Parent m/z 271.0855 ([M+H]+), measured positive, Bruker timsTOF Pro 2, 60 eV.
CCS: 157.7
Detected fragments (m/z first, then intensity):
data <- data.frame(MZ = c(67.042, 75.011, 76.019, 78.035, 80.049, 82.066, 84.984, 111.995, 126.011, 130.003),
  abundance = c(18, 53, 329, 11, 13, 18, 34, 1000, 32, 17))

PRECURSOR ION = C12H16ClN2O3+
FORMULA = C12H15ClN2O3
RDBE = 6
SMILES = COC1CC(CO)N(C(=O)c2ccc(Cl)cn2)C1
